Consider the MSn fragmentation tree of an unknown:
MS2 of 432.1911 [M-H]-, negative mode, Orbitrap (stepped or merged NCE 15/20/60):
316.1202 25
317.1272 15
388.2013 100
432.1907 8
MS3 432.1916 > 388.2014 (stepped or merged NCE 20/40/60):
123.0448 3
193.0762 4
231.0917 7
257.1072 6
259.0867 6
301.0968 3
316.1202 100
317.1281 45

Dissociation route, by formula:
C25H26N3O4- -(CO2)-> C24H26N3O2-
1. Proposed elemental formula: C25H27N3O4
2. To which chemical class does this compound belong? Alkaloids and derivatives / Camptothecins
3. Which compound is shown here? Belotecan
4. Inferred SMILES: CCC1(O)C(=O)OCc2c1cc1n(c2=O)Cc2c-1nc1ccccc1c2CCNC(C)C
